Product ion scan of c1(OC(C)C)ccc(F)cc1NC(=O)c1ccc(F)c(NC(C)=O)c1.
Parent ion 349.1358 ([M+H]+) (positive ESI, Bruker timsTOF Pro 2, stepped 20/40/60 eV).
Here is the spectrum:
180.046 [100], 110.040 [32] "C6H5FN+", 138.035 [15] "C7H5FNO+", 90.034 [6] "C6H4N+", 152.051 [6] "C8H7FNO+", 307.089 [3] "C15H13F2N2O3+", 83.029 [3] "C5H4F+"
CCS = 180.9
